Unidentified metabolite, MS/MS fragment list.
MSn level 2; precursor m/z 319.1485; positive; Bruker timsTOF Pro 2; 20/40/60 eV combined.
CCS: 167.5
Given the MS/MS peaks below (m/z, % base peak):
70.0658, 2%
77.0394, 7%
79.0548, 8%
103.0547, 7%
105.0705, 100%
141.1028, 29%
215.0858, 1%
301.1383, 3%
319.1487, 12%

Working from [M+H]+: M = 319.1485 - 1.0073 = 318.1412 Da.
47 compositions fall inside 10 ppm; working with C17H22N2O2S (+3.2 ppm; RDBE 8).
Consistent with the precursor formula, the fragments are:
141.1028 C7H13N2O+, loss of C10H10OS
105.0705 C8H9+, loss of C9H14N2O2S
103.0547 C8H7+, loss of C9H16N2O2S
79.0548 C6H7+, loss of C11H16N2O2S
77.0394 C6H5+, loss of C11H18N2O2S; phenyl
Spectrum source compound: c1cc(C)ccc1CSCC(=O)NC1CCN(C2CC2)C1=O, C17H22N2O2S.
